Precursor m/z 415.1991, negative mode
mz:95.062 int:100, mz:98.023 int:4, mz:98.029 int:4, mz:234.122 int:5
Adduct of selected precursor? [M+HCOO]-
Q: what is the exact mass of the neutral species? 370.2005
Which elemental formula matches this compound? C20H26N4O3
Candidate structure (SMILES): COc1ccccc1N1CC(C(=O)NCCCn2nc(C)cc2C)CC1=O
Assigned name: N-[3-(3,5-dimethyl-1H-pyrazol-1-yl)propyl]-1-(2-methoxyphenyl)-5-oxopyrrolidine-3-carboxamide
Instrument: Bruker timsTOF Pro 2
CE: 60 eV
CCS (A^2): 206.5
